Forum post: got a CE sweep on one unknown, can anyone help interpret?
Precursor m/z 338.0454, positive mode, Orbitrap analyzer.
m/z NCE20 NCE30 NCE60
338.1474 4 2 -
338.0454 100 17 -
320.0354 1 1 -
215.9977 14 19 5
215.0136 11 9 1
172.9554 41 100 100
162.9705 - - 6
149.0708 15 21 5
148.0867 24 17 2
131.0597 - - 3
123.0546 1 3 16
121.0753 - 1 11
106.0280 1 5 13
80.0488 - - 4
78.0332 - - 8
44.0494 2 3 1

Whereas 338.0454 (C15H14Cl2N3O2+) is the most intense fragment under gentle conditions, 172.9554 (C7H3Cl2O+) prevails under harsh ones.
Identify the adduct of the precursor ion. [M+H]+. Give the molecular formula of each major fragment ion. 215.9977 C9H8Cl2NO+, 215.0136 C9H9Cl2N2+, 172.9554 C7H3Cl2O+, 149.0708 C8H9N2O+, 148.0867 C8H10N3+, 123.0546 C6H7N2O+, 121.0753 C7H9N2+, 106.0280 C6H4NO+. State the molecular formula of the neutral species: C15H13Cl2N3O2. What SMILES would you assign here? O=C(NCCNC(=O)c1ccc(Cl)c(Cl)c1)c1ccncc1.
